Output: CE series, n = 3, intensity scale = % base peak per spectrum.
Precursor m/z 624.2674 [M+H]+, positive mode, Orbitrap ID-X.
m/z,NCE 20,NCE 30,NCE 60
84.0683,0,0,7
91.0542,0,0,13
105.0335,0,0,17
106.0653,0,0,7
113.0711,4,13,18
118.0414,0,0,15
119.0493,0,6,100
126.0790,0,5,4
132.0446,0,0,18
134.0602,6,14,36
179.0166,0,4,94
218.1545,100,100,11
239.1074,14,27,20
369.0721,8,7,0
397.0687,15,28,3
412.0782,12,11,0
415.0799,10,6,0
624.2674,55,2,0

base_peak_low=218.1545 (C14H20NO+); base_peak_high=119.0493 (C8H7O+)
FORMULA: C32H41N5O4S2
SMILES: COc1cc(C)c(Sc2cnc(NC(=O)c3ccc(CNC(C)C(C)(C)C)cc3)s2)cc1C(=O)N1CCN(C(C)=O)CC1
